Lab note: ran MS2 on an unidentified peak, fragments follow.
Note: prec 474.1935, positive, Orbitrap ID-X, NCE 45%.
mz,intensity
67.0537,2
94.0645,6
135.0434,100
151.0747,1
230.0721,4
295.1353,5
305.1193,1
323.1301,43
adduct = [M+H]+
formula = C26H24FN5O3
smiles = N(Cc1ccc2c(c1)OCO2)C(=O)C1CCCN(c2nccn3nc(-c4ccc(F)cc4)cc23)C1
name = N-[(2H-1,3-BENZODIOXOL-5-YL)METHYL]-1-[2-(4-FLUOROPHENYL)PYRAZOLO[1,5-A]PYRAZIN-4-YL]PIPERIDINE-3-CARBOXAMIDE
